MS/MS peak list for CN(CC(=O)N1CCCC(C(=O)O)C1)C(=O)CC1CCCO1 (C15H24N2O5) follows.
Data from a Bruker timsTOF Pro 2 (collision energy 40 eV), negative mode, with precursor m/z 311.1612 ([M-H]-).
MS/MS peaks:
- [128.072, 100]
- [155.119, 75]
- [87.057, 14]
- [81.036, 4]
- [166.076, 3]
- [199.105, 2]
